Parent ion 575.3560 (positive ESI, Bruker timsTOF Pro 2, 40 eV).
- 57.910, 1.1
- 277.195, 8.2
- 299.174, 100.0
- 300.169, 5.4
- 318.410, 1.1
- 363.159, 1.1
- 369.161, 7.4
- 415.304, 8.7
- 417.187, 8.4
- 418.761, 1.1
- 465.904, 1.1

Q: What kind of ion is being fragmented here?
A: [2M+Na]+
Q: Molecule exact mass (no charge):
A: 276.1838
Q: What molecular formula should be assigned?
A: C16H24N2O2
Q: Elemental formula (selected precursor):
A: C32H48N4NaO4+
Q: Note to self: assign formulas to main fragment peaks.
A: 299.174 C16H24N2NaO2+
